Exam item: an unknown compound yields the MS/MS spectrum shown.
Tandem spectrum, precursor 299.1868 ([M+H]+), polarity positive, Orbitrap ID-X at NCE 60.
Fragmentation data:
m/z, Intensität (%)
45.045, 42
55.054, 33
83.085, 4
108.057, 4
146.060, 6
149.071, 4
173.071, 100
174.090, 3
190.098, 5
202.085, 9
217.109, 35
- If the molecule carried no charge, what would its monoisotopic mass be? 298.1794
- Formula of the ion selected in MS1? C17H23N4O+
- What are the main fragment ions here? 217.109 C11H13N4O+; 202.085 C10H10N4O+; 108.057 C7H8O+; 83.085 C6H11+; 55.054 C4H7+
- Peak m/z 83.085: C6H11+
- Determine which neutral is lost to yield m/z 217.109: C6H10
- Formula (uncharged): C17H22N4O
- Degree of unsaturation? 9
- Which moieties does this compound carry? methoxy; aniline nitrogen; benzene ring; pyrimidine
- Compound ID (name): VUT-MK142
- Which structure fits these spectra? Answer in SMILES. COc1ccc(Nc2cc(NC3CCCCC3)ncn2)cc1
